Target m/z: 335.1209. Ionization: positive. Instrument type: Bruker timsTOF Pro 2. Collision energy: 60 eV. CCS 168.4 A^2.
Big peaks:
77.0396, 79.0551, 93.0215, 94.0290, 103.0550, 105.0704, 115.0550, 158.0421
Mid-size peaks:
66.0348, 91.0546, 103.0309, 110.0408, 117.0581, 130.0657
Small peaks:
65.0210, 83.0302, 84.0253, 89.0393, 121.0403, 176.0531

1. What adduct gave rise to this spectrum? [M+H]+
2. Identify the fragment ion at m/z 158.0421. C7H6F2NO+
3. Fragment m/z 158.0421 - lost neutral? C10H11NO2
4. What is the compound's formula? C17H16F2N2O3
5. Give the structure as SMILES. c1cccc(C2(NC(=O)c3cccc(OCC(F)F)n3)COC2)c1
